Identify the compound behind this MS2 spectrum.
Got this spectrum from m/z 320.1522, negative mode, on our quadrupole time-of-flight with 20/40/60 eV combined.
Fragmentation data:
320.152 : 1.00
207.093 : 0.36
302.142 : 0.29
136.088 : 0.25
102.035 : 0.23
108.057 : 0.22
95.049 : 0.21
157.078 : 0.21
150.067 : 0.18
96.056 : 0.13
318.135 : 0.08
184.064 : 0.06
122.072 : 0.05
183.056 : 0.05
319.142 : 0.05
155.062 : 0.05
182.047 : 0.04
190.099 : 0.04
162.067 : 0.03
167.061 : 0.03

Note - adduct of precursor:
[M-H]-
Which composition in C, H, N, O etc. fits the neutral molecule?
C18H19N5O
Annotation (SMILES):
c1cc(C#N)ccc1C1(NC(=O)C2CCc3nnc(C)n3C2)CC1
